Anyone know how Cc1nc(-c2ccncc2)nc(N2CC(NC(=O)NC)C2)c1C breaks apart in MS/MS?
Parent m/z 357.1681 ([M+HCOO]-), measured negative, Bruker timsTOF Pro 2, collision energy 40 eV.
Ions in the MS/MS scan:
HIGH, over 30%: 199.0982 [C11H11N4-] / 254.1413 [C14H16N5-] | MID, 5 to 30%: 158.0713 [C9H8N3-] / 199.1207 | LOW, up to 5%: 185.0838 [C10H9N4-]
